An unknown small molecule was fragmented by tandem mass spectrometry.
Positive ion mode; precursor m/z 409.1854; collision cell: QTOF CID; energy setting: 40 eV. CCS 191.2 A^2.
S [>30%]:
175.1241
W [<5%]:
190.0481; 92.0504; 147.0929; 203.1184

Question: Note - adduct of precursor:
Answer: [M+H]+
Question: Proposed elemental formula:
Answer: C20H23F3N4O2
Question: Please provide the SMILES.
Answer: O=C(NCc1cccnc1OCC(F)(F)F)C1CCCCN1Cc1ccncc1
